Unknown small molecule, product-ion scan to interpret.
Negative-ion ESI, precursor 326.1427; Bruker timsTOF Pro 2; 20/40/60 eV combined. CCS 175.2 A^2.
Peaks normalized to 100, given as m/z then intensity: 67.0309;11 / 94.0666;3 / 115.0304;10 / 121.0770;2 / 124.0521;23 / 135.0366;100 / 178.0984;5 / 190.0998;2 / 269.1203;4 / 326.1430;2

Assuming [M-H]-, what neutral mass results? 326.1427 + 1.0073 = 327.1500 Da.
36 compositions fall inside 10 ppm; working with C17H18FN5O (+1.3 ppm; RDBE 11).
Going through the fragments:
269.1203 C15H14FN4-, loss of C2H3NO
178.0984 C9H12N3O-, loss of C8H5FN2
135.0366 C7H4FN2-, loss of C10H13N3O
124.0521 C5H6N3O-, loss of C12H11FN2
115.0304 C7H3N2-, loss of C10H14FN3O
Structure: CNC(=O)c1ccn(C2CCCN(c3cccc(F)c3C#N)C2)n1 (C17H18FN5O).
